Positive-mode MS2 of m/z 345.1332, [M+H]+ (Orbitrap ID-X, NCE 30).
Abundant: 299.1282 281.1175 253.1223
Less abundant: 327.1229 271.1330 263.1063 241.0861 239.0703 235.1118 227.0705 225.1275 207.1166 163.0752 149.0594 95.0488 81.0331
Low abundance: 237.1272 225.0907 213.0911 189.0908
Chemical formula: C19H20O6. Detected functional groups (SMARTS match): lactone; alcohol; furan. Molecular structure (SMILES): C1(=O)OC2C3=C1CCCC3C1(CC(c3ccoc3)OC1=O)C(C)C2O. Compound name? Teucrin A.
